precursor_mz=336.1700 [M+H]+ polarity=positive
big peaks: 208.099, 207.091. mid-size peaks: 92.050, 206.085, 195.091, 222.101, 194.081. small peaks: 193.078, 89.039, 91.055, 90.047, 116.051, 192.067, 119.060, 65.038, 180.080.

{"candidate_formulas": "C20H21N3O2 (-1.9 ppm), C13H21N9S (-4.0 ppm), C18H26NO3P (-6.9 ppm), C15H27ClFN3S (+8.6 ppm); 34 CHNOPSFCl formulas within 10 ppm", "formula": "C20H21N3O2", "fragments": "222.101 C14H12N3+, 208.099 C14H12N2+, 207.091 C14H11N2+, 206.085 C14H10N2+, 195.091 C13H11N2+, 193.078 C13H9N2+, 92.050 C6H6N+, 89.039 C7H5+", "groups": "carboxylic acid; tertiary amine; benzene ring; piperidine; imidazole", "smiles": "C1CCCC(C(=O)O)N1Cc1ccc(-n2cnc3ccccc32)cc1", "instrument": "Bruker timsTOF Pro 2", "collision_energy": "60 eV", "ccs": "188.2"}
